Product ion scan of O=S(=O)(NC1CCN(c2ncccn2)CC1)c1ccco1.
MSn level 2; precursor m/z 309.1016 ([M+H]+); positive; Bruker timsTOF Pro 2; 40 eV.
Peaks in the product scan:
large | 108.0565 134.0721 162.1033
medium | 79.0300 160.0875
small | 81.0457 96.0566 106.0410 120.0567 133.0642 146.0725 147.0801
